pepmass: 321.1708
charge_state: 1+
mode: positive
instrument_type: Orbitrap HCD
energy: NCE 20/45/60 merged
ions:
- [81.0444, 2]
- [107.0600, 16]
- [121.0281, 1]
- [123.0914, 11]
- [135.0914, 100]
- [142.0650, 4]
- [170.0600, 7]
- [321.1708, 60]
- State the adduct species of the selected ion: [M+H]+
- What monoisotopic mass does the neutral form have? 320.1637
- Top-ranked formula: C19H20N4O
- MS2 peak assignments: 135.0914 C8H11N2+; 123.0914 C7H11N2+; 107.0600 C6H7N2+
- Neutral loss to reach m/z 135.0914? C11H10N2O
- Please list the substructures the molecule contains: amide, benzene ring, pyrazole
- Which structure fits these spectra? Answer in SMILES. O=C(NCc1cnn2c1CCCC2)c1ccc(-n2cccc2)cc1
